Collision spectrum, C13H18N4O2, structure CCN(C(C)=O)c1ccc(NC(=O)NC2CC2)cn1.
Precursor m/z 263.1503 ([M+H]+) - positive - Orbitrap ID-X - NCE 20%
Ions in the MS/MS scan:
mz = [42.0338,58.0650,70.0650,164.0817,206.0922,221.1396,263.1500];
abundance = [3,12,29,29,100,18,90];
annotation = ["C2H4N+","C3H8N+","C4H8N+","C8H10N3O+","C10H12N3O2+","C11H17N4O+","C13H19N4O2+"]
